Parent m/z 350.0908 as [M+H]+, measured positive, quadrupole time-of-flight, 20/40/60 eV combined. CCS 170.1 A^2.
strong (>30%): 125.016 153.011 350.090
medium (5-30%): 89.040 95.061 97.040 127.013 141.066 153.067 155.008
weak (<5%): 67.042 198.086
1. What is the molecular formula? C16H16ClN3O4
2. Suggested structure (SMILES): Cc1noc(COC2CN(C(=O)C3Cc4cc(Cl)ccc4O3)C2)n1
